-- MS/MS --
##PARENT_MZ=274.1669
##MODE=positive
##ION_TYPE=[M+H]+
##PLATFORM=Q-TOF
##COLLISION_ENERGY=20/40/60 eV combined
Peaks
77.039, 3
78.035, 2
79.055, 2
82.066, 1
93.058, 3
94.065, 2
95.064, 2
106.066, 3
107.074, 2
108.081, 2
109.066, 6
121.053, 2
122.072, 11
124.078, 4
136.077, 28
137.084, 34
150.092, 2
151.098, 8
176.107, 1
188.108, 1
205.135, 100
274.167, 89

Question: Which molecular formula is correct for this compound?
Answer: C14H19N5O
Question: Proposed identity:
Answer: 4-methoxy-2-methyl-6-{[(2S)-2-(1H-1,2,4-triazol-5-yl)pyrrolidin-1-yl]methyl}pyridine
Question: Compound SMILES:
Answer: COc1cc(C)nc(CN2CCCC2c2ncn[nH]2)c1
